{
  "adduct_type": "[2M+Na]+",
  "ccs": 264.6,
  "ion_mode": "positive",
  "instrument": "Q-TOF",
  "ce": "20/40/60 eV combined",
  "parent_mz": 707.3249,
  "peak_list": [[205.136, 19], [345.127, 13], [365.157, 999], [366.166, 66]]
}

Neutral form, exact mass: 342.1692. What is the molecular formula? C18H22N4O3. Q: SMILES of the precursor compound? Cc1cnn(C2CCCN(C(=O)c3ccc(OCC(N)=O)cc3)C2)c1.
